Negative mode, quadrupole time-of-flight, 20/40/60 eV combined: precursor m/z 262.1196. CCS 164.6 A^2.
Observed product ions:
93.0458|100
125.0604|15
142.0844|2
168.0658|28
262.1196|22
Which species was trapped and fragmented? [M-H]-. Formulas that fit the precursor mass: C13H17N3O3 (-0.4 ppm), C8H17F4N3O2 (+4.5 ppm), C13H20ClF2N (+6.2 ppm); 12 CHNOPSFCl formulas within 10 ppm. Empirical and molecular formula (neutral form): C13H17N3O3. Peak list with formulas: 168.0658 C8H10NO3-; 125.0604 C7H9O2-; 93.0458 C5H5N2-. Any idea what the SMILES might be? O=C(Nc1cccnc1)NC1CCC(C(=O)O)CC1.
